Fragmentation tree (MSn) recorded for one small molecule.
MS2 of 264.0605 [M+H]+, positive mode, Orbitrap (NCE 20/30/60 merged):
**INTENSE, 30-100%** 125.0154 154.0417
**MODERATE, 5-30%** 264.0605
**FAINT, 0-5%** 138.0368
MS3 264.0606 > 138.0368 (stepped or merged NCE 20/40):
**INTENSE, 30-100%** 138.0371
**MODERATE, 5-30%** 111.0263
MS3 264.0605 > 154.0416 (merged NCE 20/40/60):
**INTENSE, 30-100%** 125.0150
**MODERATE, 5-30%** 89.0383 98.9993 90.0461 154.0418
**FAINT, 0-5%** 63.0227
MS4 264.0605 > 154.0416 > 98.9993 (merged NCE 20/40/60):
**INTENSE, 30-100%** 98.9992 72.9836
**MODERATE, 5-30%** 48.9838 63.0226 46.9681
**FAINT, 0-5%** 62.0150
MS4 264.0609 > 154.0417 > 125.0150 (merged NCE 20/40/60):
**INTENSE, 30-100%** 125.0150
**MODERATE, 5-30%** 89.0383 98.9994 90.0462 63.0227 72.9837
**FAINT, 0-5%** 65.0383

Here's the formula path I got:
C14H15ClNS+ -(C7H7Cl)-> C7H8NS+
C14H15ClNS+ -(C6H6S)-> C8H9ClN+ -(C3H5N)-> C5H4Cl+
C14H15ClNS+ -(C6H6S)-> C8H9ClN+ -(CH3N)-> C7H6Cl+
FORMULA: C14H14ClNS
NAME: ticlopidine
SMILES: Clc1ccccc1CN1CCc2sccc2C1
